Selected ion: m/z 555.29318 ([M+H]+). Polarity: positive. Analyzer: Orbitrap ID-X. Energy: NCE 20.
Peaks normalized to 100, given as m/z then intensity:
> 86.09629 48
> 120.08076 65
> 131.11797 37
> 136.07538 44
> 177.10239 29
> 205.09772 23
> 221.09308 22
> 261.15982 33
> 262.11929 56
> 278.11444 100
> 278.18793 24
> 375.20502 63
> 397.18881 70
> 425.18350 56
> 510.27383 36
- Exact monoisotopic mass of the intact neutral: 554.2853
- Which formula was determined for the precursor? C28H39N6O6+
- Which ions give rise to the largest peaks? 397.18881 C21H25N4O4+, 278.11444 C13H16N3O4+, 120.08076 C8H10N+
- m/z 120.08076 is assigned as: C8H10N+
- Interpret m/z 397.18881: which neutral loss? C7H14N2O2
- Signature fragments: 136.07538 = tyrosine immonium; 120.08076 = phenylalanine immonium; 86.09629 = leucine/isoleucine immonium
- Which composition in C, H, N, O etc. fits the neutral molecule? C28H38N6O6
- rdbe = 13
- functional_groups: amide, phenol, primary amine, benzene ring
- SMILES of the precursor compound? CC(C)CC(NC(=O)C(Cc1ccccc1)NC(=O)CNC(=O)CNC(=O)C(N)Cc1ccc(O)cc1)C(N)=O
- Which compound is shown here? Leu-Enkephalin amide
